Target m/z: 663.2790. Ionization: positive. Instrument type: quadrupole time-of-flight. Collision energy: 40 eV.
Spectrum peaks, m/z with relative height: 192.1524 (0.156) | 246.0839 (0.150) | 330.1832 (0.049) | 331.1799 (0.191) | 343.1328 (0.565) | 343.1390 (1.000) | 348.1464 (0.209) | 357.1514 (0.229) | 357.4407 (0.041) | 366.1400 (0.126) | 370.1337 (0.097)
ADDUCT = [2M+Na]+
FORMULA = C13H19F3N4O2
SMILES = CC1(C)CC(NC(=O)Nc2ccn(CC(F)(F)F)n2)CCO1
